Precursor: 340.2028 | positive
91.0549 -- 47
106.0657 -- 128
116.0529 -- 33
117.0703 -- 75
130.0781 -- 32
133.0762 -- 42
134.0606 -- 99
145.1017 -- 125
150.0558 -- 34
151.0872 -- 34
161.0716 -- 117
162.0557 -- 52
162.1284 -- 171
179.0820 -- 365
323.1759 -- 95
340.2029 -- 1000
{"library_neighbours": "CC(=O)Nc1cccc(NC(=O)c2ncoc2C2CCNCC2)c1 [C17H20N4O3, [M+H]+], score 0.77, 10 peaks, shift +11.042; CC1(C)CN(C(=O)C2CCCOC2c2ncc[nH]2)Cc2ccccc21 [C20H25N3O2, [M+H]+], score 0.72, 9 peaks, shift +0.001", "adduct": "[M+H]+", "formula": "C20H25N3O2", "fragments": "323.1759 C20H23N2O2+, 179.0820 C9H11N2O2+, 162.1284 C11H16N+, 161.0716 C9H9N2O+, 145.1017 C11H13+, 134.0606 C8H8NO+, 117.0703 C9H9+, 106.0657 C7H8N+", "name": "4-[4-(2-methyl-3-phenylpyrrolidine-1-carbonyl)-1,3-oxazol-5-yl]piperidine", "smiles": "CC1C(c2ccccc2)CCN1C(=O)c1ncoc1C1CCNCC1", "instrument": "Bruker timsTOF Pro 2", "collision_energy": "stepped 20/40/60 eV", "ccs": "186.0"}
